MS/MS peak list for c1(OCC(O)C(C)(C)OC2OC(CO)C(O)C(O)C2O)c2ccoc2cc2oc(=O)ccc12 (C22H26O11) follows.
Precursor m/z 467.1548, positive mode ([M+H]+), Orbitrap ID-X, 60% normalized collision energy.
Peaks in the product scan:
big peaks [over 30%]: m/z 203.0342
mid-size peaks [5 to 30%]: m/z 202.0265,201.0185,159.0442,147.0441,131.0491,85.0282,59.0490,57.0697
small peaks [up to 5%]: m/z 175.0394,173.0237,145.0285,97.0282,91.0542,71.0852,69.0333
